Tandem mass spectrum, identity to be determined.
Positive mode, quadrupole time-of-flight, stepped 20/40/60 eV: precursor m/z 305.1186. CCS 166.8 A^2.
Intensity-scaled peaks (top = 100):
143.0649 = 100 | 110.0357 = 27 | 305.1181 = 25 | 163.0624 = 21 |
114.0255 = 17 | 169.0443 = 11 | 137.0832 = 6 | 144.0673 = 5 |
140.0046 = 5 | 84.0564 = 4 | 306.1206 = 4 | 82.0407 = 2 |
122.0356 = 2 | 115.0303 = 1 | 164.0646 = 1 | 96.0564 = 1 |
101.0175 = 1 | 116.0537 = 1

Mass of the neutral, [M+H]+ basis: 305.1186 - 1.0073 = 304.1113 Da
Accurate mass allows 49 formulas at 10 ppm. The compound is C13H16N6OS (+2.3 ppm, 9 rings plus double bonds).
Given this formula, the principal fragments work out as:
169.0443 C7H9N2OS+, loss of C6H8N4
163.0624 C7H7N4O+, loss of C6H10N2S
143.0649 C6H11N2S+, loss of C7H6N4O
114.0255 C4H6N2S+, loss of C9H11N4O
110.0357 C4H4N3O+, loss of C9H13N3S
The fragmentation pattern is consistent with CCCc1csc(NC(=O)Nc2ccn(CCC#N)n2)n1, formula C13H16N6OS.
